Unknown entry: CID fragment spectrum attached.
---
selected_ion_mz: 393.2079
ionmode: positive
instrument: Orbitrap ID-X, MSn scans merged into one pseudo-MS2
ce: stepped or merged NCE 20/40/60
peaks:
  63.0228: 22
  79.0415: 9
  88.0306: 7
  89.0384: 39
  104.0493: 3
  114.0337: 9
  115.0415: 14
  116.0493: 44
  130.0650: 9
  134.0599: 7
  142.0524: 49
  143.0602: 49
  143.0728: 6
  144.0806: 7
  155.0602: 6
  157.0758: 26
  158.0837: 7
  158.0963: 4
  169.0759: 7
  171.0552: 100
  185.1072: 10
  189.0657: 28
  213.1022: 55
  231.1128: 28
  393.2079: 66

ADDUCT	[M+H]+
FORMULA	C23H25FN4O
NAME	1-(4-FLUOROPHENYL)-4-[1-PROPYL-4-(PYRIDIN-4-YL)-1H-PYRROLE-2-CARBONYL]PIPERAZINE
SMILES	CCCn1cc(-c2ccncc2)cc1C(=O)N1CCN(c2ccc(F)cc2)CC1
